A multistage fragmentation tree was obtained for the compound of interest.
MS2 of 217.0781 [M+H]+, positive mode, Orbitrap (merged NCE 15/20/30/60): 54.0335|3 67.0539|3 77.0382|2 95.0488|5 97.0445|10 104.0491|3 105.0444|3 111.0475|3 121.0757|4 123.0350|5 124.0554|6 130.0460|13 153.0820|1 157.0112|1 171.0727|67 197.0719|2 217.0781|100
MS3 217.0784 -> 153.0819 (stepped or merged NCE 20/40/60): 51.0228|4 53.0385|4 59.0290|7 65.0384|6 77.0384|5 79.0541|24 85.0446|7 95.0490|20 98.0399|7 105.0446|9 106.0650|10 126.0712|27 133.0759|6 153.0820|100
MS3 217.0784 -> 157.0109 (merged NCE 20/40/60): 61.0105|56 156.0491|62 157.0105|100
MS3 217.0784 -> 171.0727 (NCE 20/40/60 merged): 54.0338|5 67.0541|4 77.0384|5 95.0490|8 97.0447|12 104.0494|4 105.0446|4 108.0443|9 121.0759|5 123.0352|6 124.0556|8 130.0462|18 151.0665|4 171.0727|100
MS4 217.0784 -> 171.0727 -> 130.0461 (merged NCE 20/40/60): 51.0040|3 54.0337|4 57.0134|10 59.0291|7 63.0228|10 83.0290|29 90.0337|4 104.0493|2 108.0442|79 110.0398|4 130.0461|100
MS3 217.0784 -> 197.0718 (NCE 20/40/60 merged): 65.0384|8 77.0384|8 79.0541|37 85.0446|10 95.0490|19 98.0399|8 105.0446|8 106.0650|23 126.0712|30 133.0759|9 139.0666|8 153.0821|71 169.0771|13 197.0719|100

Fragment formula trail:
C9H11F2N2O2+ -(CHFO2)-> C8H10FN2+
C9H11F2N2O2+ -(CH2O2)-> C8H9F2N2+ -(C2H3N)-> C6H6F2N+
C9H11F2N2O2+ -(FH)-> C9H10FN2O2+
{"formula": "C9H10F2N2O2", "smiles": "O=C(O)Cn1nc(C(F)F)c2c1CCC2"}
